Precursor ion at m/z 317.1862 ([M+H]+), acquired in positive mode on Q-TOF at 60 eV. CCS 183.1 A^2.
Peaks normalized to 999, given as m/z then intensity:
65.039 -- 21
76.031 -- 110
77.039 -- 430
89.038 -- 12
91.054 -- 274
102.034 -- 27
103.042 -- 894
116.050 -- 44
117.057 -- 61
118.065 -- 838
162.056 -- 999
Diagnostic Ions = 91.054 = benzyl/tropylium; 77.039 = phenyl
Formula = C18H24N2O3
Smiles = c1(=O)oc2cc(CNC3CCOC4(CCCC4)C3)ccc2n1C
